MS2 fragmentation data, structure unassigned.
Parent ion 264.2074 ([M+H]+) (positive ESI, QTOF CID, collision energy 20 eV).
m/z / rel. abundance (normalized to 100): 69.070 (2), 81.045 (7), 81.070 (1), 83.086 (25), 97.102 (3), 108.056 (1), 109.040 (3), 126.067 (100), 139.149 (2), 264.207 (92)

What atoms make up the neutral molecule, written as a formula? C15H25N3O. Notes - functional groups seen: amide, pyrazole. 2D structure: CC1(C)CC(NC(=O)Cn2cccn2)CC(C)(C)C1.
